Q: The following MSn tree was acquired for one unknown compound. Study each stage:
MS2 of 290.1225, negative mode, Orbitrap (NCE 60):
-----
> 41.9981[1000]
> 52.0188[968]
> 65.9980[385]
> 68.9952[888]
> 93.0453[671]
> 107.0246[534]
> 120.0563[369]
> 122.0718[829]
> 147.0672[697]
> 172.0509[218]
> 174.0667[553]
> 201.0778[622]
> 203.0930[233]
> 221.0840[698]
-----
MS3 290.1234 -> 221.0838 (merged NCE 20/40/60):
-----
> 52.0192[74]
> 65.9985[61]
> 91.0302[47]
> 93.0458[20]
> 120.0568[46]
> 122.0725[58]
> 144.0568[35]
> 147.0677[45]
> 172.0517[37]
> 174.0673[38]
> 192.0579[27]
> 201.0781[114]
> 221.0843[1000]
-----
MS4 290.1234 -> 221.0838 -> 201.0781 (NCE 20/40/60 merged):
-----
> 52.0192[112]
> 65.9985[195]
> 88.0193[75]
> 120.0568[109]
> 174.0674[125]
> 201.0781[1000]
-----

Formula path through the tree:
C11H15F3N5O- -(CH5F2N)-> C10H10FN4O- -(FH)-> C10H9N4O-
adduct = [M-H]-
formula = C11H16F3N5O
smiles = NCCC(NC(=O)c1n[nH]c2c1CNCC2)C(F)(F)F
